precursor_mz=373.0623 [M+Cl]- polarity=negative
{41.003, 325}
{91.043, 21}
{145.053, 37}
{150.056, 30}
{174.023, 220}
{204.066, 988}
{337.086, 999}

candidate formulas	C18H15ClN4O (-1.6 ppm), C15H18N2O5S (-2.2 ppm), C9H17F3N2O8 (-2.4 ppm); 48 CHNOPSFCl formulas within 5 ppm
formula	C15H18N2O5S
smiles	C1CC1S(=O)(=O)N1CC(C(=O)Nc2ccc(C(=O)OC)cc2)C1
instrument	Orbitrap ID-X, MSn scans merged into one pseudo-MS2
collision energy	NCE 15/20/40/60 merged
